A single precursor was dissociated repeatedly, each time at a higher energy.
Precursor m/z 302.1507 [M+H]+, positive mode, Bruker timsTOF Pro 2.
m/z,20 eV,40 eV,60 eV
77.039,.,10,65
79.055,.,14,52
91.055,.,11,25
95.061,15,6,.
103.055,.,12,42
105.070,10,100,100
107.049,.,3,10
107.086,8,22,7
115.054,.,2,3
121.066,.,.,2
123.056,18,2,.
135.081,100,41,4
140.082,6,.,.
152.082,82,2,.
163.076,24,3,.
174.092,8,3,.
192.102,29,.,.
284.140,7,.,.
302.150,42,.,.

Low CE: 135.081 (C9H11O+) most intense. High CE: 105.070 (C8H9+) most intense.
Q: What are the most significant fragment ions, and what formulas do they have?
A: 192.102 C11H14NO2+; 163.076 C10H11O2+; 152.082 C7H10N3O+; 135.081 C9H11O+; 123.056 C6H7N2O+; 107.086 C8H11+; 105.070 C8H9+; 103.055 C8H7+
Q: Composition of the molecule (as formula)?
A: C16H19N3O3
Q: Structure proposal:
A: Cc1ccc(OCC(=O)NCc2nc(C3CC3)no2)cc1C
